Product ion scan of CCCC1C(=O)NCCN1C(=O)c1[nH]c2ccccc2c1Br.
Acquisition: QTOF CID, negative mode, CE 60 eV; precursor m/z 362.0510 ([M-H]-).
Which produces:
  223.052 3 "C13H7N2O2-"
  218.956 12 "C9H4BrN2-"
  193.961 35 "C8H5BrN-"
  192.953 23 "C8H4BrN-"
  140.037 3 "C9H4N2-"
  78.920 100 "Br-"
Collision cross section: 175.7
